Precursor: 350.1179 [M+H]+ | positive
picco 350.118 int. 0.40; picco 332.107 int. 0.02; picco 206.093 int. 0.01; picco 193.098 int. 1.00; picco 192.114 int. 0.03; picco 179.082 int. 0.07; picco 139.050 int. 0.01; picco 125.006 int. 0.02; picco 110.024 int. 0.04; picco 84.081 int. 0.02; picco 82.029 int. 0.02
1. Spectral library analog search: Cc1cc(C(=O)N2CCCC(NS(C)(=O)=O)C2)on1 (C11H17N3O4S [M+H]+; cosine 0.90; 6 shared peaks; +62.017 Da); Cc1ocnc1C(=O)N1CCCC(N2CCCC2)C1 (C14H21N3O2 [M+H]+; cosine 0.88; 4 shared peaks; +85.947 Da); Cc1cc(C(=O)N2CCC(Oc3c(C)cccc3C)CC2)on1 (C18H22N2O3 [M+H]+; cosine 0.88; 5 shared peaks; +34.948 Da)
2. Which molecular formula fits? C16H19N3O4S
3. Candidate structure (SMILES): Cc1cc(C(=O)N2CCCC(NS(=O)(=O)c3ccccc3)C2)on1
4. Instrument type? Bruker timsTOF Pro 2
5. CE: 20 eV
6. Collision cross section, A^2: 178.2
